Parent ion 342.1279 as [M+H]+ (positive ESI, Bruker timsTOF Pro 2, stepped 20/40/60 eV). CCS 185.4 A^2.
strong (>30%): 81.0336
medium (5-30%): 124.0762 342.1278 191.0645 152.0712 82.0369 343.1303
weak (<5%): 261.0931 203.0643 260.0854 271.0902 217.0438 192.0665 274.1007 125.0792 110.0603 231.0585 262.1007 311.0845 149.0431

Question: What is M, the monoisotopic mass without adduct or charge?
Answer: 341.1198
Question: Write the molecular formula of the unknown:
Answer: C18H19N3O2S
Question: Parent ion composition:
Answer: C18H20N3O2S+
Question: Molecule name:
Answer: 2-{[(furan-2-yl)methyl](methyl)amino}-N-(4-methyl-5-phenyl-1,3-thiazol-2-yl)acetamide
Question: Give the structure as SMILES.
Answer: c1ccccc1-c1sc(NC(=O)CN(C)Cc2ccco2)nc1C
